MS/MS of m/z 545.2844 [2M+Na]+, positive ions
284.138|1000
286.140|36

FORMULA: C14H19N3O2
INSTRUMENT: Bruker timsTOF Pro 2
COLLISION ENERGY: 20 eV
CCS: 239.8
